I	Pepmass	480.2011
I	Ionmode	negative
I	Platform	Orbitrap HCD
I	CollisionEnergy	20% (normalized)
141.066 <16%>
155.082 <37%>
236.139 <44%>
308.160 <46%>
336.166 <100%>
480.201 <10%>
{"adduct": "[M+Cl]-", "precursor_ion": "C22H31ClN5O5-", "formula": "C22H31N5O5", "rdbe": "10", "name": "Z-Lvg-chn2", "smiles": "CC(C)CC(NC(=O)OCc1ccccc1)C(=O)NC(C(=O)NCC(=O)C=[N+]=[N-])C(C)C"}
